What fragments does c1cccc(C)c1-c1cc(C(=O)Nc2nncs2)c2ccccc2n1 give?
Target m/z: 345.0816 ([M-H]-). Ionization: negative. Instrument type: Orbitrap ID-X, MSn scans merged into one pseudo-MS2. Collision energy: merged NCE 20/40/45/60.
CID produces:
dominant [above 30% of base peak]: m/z 216.0818 [C16H10N-], 218.0974 [C16H12N-], 286.0983
intermediate [5-30%]: m/z 41.0143, 41.9983 [CNO-], 345.0805 [C19H13N4OS-]
minor [below 5%]: m/z 243.0925 [C17H11N2-]
